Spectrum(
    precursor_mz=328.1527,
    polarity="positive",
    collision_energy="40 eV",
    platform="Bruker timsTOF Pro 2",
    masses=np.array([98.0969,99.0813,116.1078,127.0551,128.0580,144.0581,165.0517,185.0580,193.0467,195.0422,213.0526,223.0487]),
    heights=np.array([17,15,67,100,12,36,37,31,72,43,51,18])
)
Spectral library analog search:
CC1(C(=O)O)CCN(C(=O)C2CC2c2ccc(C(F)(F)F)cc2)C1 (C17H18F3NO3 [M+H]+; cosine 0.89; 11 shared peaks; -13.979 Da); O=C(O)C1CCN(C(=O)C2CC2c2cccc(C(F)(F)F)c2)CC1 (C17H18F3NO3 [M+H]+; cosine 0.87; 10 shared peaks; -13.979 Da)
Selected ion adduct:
[M+H]+
State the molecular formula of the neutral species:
C17H20F3NO2
Elemental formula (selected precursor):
C17H21F3NO2+
Structural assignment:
c1(C2CC2C(=O)N2CCC(CCO)C2)ccc(C(F)(F)F)cc1
